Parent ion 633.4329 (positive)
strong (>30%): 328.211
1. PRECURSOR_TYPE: [2M+Na]+
2. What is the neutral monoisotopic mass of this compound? 305.2216
3. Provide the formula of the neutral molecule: C16H27N5O
4. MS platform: Bruker timsTOF Pro 2
5. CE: 20/40/60 eV combined
6. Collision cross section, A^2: 264.3
